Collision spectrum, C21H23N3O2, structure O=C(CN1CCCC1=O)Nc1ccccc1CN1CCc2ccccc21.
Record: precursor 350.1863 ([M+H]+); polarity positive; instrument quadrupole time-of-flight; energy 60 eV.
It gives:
strong [> 30 %]:
98.061 [C5H8NO+]
medium [5–30 %]:
118.066 [C8H8N+]; 106.066 [C7H8N+]; 91.055 [C7H7+]; 70.066 [C4H8N+]
weak [≤ 5 %]:
146.061 [C9H8NO+]; 86.060 [C4H8NO+]; 69.034 [C4H5O+]
Collision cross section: 179.5
